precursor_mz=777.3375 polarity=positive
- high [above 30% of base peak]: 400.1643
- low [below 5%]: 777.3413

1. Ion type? [2M+Na]+
2. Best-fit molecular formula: C22H23N3O3
3. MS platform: Bruker timsTOF Pro 2
4. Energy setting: 20 eV
5. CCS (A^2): 270.8
